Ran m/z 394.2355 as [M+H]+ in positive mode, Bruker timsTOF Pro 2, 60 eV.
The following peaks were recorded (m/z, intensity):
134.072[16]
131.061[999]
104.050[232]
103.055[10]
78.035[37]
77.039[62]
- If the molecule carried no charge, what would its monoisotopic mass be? 393.2277
- Main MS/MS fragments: 131.061 C8H7N2+, 78.035 C5H4N+
- MolecularFormula: C21H27N7O
- Which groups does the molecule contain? amide; secondary amine; aniline nitrogen; pyridine; pyrrolidine; pyrazole; pyrimidine
- Elucidated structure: Cc1nc(C(=O)N(C)C)nc(N2CCC(NCc3cccn4nccc34)C2)c1C
